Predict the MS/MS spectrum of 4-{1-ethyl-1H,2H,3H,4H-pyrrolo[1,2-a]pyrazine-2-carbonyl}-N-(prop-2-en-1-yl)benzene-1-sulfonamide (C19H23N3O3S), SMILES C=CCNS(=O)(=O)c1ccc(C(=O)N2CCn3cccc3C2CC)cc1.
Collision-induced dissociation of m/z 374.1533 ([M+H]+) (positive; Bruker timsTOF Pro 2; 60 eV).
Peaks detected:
77.0398 25
80.0506 13
93.0342 17
104.0265 14
105.0341 48
105.0704 8
115.0552 24
117.0579 35
121.0290 45
147.0688 52
160.0762 100
224.0384 24
Ion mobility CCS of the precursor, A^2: 195.5
